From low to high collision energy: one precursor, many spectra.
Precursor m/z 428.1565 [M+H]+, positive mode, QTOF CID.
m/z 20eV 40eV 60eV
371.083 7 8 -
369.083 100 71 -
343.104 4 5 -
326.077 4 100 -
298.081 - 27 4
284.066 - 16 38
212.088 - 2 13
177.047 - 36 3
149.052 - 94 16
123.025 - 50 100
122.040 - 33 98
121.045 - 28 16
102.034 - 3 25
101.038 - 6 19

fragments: 369.083 C18H14FN4O2S+; 326.077 C17H13FN3OS+; 298.081 C16H13FN3S+; 284.066 C15H11FN3S+
formula: C21H22FN5O2S
smiles: Cc1ccc(-n2c(SCC(=O)NC(=O)NC(C)C)nnc2-c2ccccc2F)cc1
